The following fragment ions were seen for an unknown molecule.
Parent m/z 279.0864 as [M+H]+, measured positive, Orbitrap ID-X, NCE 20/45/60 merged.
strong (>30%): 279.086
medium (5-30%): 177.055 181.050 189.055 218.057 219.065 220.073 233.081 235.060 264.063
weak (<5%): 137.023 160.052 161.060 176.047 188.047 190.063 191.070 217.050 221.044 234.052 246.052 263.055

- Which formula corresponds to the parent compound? C14H14O6
- Which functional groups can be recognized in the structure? carboxylic acid, methoxy, benzene ring
- Elucidated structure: COc1cc(OC)c2c(=O)cc(CCC(=O)O)oc2c1
- Best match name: 3-(5,7-dimethoxy-4-oxochromen-2-yl)propanoic acid
